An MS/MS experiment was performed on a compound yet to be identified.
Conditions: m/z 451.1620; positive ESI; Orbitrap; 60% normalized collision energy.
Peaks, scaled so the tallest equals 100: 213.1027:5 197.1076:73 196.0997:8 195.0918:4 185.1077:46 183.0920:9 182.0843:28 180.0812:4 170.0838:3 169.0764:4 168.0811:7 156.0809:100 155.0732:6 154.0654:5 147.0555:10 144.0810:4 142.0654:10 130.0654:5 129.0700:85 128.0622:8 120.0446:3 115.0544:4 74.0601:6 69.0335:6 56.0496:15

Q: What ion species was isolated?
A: [M+H]+
Q: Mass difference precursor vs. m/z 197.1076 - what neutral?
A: C10H10N2O6
Q: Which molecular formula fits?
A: C23H22N4O6
Q: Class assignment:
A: Benzodiazines
Q: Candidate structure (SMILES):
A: CC1(C)C(=O)N2c3ccccc3C(O)(CC(C(=O)O)n3cnc4ccccc4c3=O)C2N1O
